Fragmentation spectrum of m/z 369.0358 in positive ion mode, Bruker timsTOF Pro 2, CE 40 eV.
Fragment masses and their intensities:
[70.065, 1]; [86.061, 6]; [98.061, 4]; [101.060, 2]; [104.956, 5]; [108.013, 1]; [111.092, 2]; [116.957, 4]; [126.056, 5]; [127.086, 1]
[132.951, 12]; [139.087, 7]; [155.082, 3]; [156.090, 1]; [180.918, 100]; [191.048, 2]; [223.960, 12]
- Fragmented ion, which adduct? [M+H]+
- What's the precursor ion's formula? C12H18ClN2O5S2+
- Which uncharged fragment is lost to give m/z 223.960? C6H11NO3
- Anyone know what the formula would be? C12H17ClN2O5S2
- What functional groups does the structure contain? ester; amide; methoxy; sulfonamide; thiophene; aryl chloride
- Top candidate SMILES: COC(=O)CCCNC(=O)CN(C)S(=O)(=O)c1ccc(Cl)s1
